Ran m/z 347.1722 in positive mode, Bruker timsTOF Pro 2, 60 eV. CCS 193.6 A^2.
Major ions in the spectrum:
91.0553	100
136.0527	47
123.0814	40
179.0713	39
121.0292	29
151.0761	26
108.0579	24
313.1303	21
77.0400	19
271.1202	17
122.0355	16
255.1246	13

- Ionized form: [M+H]+
- What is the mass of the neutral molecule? 346.1641
- Parent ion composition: C17H23N4O4+
- Annotated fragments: 313.1303 C16H17N4O3+, 179.0713 C10H11O3+, 151.0761 C9H11O2+, 136.0527 C6H6N3O+, 123.0814 C8H11O+, 108.0579 C5H6N3+, 91.0553 C7H7+, 77.0400 C6H5+
- Label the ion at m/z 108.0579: C5H6N3+
- What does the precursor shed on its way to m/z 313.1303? CH6O
- Do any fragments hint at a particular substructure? 77.0400 = phenyl
- what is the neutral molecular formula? C17H22N4O4
- Number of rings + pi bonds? 9
- Substructure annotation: amide; methoxy; benzene ring; pyrazole
- Assigned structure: CCNC(=O)Cn1ccc(NC(=O)c2cc(OC)c(C)c(OC)c2)n1
